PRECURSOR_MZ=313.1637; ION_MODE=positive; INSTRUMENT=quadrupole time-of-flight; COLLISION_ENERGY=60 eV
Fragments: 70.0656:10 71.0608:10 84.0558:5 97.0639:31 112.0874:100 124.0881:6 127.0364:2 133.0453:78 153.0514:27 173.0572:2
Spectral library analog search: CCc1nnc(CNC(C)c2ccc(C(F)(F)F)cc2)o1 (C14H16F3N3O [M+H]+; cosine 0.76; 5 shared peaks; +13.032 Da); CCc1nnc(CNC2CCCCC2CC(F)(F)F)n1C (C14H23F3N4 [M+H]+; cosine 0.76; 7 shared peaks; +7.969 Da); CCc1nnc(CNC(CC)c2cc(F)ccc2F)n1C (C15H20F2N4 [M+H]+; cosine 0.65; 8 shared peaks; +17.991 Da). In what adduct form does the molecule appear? [M+H]+. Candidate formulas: C15H19F3N4 (+0.8 ppm), C20H24OS (+5.2 ppm), C17H20N4O2 (-7.1 ppm), C8H22FN8O2P (-7.4 ppm); 30 CHNOPSFCl formulas within 10 ppm. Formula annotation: C15H19F3N4. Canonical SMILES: CCc1nnc(CNC(C)c2ccccc2C(F)(F)F)n1C.
